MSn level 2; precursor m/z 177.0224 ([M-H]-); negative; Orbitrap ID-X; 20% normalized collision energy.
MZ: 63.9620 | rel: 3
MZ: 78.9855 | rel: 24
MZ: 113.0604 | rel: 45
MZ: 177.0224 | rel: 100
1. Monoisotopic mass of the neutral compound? 178.0300
2. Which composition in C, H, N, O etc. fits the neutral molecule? C6H10O4S
3. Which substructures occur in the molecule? carboxylic acid; sulfone
4. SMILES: O=C(O)C1CCS(=O)(=O)CC1
